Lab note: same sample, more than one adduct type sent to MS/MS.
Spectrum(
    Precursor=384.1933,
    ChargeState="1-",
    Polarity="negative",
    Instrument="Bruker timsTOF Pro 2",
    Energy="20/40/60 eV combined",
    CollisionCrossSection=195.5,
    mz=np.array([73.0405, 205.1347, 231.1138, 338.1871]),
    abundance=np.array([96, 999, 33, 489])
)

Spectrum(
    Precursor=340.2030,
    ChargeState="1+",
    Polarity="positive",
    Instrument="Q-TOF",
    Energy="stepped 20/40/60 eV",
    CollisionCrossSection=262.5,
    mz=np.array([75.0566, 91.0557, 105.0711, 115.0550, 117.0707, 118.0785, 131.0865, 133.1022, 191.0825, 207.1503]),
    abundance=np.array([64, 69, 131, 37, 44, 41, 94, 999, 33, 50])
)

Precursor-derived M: 339.1951 from 384.1933 as [M+HCOO]-, 339.1957 from 340.2030 as [M+H]+.
From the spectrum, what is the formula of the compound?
C20H25N3O2
Main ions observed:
from the [M+HCOO]- precursor, 338.1871 C20H24N3O2-; 231.1138 C13H15N2O2-; 205.1347 C12H17N2O-; 73.0405 C2H5N2O-
Predicted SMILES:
Cc1ccc(C)c(C(C)NC(=O)CNC(=O)NCc2ccccc2)c1
What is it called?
2-[(benzylcarbamoyl)amino]-N-[1-(2,5-dimethylphenyl)ethyl]acetamide
